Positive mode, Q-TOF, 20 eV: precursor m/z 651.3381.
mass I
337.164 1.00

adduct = [2M+Na]+
formula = C17H22N4O2
